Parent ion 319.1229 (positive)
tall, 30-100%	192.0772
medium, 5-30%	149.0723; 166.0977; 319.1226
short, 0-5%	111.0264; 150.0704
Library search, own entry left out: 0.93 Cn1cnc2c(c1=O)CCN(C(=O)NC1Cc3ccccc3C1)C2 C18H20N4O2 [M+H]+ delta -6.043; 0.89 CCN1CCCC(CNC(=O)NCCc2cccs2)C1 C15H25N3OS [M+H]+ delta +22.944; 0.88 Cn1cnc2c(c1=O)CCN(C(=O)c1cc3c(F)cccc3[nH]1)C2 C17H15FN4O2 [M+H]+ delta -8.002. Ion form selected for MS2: [M+H]+. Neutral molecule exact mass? 318.1150. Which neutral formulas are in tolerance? C23H14N2 (-0.2 ppm), C15H18N4O2S (+1.8 ppm), C13H23N2O3PS (-3.4 ppm), C14H20ClF5 (-5.5 ppm), C8H23N4O5PS (+9.3 ppm); 58 CHNOPSFCl formulas within 10 ppm. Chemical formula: C15H18N4O2S. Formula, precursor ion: C15H19N4O2S+. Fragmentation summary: 192.0772 C9H10N3O2+, 166.0977 C8H12N3O+, 149.0723 C8H9N2O+. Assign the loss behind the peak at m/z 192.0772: C6H9NS. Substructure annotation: urea; thiophene; pyrimidine. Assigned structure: Cn1cnc2c(c1=O)CCN(C(=O)NCCc1ccsc1)C2. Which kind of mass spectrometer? Bruker timsTOF Pro 2. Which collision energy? 20 eV. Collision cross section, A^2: 173.9.
